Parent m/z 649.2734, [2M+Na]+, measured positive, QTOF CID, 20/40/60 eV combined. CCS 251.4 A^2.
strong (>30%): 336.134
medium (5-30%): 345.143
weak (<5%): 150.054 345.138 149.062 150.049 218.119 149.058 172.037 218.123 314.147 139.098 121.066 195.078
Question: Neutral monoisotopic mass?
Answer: 313.1426
Question: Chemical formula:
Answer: C17H19N3O3
Question: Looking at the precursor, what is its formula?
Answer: C34H38N6NaO6+
Question: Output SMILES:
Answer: CNC(=O)C(NC(=O)Cn1ccc(C)cc1=O)c1ccccc1
